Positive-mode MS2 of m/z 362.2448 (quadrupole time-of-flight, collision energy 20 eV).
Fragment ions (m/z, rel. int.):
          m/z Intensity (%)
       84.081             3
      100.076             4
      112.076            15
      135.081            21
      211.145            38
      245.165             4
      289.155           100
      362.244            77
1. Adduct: [M+H]+
2. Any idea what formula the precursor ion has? C20H32N3O3+
3. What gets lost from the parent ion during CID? C4H11N (diethylamine) to 289.155
4. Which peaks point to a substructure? 84.081 = tetrahydropyridinium (piperidine type)
5. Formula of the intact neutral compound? C20H31N3O3
6. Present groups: amide, methoxy, urea, benzene ring, piperidine
7. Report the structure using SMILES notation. CCN(CC)C(=O)N1CCCC(C(=O)NCCc2ccccc2OC)C1
